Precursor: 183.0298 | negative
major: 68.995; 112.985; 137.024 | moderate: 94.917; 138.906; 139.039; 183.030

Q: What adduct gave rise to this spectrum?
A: [M-H]-
Q: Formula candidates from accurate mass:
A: C8H8O5 (-0.5 ppm), C6H10F2O2S (+0.6 ppm)
Q: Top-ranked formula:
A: C8H8O5
Q: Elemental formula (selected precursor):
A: C8H7O5-
Q: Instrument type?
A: Orbitrap ID-X
Q: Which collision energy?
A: NCE 20
